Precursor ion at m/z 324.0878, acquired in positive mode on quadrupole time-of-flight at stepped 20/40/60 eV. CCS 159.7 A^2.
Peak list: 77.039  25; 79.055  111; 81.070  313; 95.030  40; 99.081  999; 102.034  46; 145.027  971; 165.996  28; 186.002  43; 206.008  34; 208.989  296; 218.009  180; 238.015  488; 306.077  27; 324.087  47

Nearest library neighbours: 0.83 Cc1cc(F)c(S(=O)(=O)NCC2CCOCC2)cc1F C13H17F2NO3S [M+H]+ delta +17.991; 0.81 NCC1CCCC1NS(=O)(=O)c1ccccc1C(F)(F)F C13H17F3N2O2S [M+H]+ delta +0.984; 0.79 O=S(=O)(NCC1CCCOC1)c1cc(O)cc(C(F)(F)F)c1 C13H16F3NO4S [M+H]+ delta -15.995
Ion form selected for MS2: [M+H]+
What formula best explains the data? C13H16F3NO3S
Elemental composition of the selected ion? C13H17F3NO3S+
Please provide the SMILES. O=S(=O)(NCC1CCOCC1)c1ccccc1C(F)(F)F
Compound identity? N-[(oxan-4-yl)methyl]-2-(trifluoromethyl)benzene-1-sulfonamide
